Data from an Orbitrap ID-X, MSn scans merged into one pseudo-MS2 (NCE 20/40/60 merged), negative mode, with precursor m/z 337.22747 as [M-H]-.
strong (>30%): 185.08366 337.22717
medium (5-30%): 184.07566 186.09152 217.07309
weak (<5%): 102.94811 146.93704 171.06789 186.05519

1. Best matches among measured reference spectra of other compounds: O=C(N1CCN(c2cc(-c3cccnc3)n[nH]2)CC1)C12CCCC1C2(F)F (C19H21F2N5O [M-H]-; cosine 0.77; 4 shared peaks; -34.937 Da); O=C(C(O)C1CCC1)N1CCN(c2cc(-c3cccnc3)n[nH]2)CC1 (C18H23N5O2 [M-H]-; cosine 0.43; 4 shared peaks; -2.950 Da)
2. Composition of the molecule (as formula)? C22H30N2O
3. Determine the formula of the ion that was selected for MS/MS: C22H29N2O-
4. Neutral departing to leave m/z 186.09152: C10H17N
5. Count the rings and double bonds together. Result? 9
6. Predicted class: Quinolines and derivatives
7. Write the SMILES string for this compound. Cc1[nH]c2c(C)cccc2c(=O)c1CN1CC2(C)CC1CC(C)(C)C2
8. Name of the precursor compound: 2,8-dimethyl-3-[(1,3,3-trimethyl-6-azabicyclo[3.2.1]oct-6-yl)methyl]-4-quinolinol
